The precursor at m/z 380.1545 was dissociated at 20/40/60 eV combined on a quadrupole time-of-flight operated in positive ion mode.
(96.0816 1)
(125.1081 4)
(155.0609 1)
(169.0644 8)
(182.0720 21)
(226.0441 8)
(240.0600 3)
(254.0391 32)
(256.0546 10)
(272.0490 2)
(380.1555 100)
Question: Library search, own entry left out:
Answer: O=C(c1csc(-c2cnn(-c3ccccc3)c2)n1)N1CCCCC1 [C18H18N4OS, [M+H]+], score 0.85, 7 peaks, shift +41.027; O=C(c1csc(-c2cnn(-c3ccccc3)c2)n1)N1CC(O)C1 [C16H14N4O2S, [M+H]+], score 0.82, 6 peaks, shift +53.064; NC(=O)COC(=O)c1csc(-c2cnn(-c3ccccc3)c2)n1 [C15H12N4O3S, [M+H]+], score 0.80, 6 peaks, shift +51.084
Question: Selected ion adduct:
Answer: [M+H]+
Question: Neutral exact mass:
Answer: 379.1467
Question: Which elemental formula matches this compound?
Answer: C20H21N5OS
Question: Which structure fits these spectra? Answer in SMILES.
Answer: CN1CC2CN(C(=O)c3csc(-c4cnn(-c5ccccc5)c4)n3)CC2C1
